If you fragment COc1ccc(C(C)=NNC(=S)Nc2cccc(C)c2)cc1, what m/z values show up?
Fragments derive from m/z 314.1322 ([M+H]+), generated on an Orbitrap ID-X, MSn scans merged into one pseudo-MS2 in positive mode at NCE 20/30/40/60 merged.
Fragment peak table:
51.0229:82
77.0385:168 (C6H5+)
91.0415:269 (C6H5N+)
92.0255:197 (C6H4O+)
93.0572:121 (C6H7N+)
95.0490:196 (C6H7O+)
105.0446:86
108.0806:168 (C7H10N+)
119.0365:119
125.0596:79
134.0599:721 (C8H8NO+)
148.0756:611 (C9H10NO+)
149.0834:521 (C9H11NO+)
150.0913:244 (C9H12NO+)
207.0589:999 (C10H11N2OS+)
314.1320:198 (C17H20N3OS+)
